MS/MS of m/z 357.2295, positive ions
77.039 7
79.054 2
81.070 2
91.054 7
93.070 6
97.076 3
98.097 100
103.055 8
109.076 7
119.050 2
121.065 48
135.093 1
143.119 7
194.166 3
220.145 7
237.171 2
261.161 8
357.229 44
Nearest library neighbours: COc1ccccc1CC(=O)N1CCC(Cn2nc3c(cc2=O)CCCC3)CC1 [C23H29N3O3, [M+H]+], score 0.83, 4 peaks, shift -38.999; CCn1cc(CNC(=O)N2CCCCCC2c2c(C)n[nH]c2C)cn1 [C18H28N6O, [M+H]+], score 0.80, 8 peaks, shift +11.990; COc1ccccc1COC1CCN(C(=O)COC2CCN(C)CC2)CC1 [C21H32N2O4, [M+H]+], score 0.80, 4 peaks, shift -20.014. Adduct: [M+H]+. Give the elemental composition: C20H28N4O2. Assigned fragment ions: 261.161 C15H21N2O2+, 121.065 C8H9O+, 109.076 C6H9N2+, 103.055 C8H7+, 98.097 C6H12N+. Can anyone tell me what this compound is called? 2-(3,5-dimethyl-1H-pyrazol-4-yl)-N-(4,5,6,7-tetrahydro-1-benzofuran-4-yl)azepane-1-carboxamide. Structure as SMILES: Cc1n[nH]c(C)c1C1CCCCCN1C(=O)NC1CCCc2occc21. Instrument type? Bruker timsTOF Pro 2. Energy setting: stepped 20/40/60 eV. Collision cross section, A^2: 194.2.
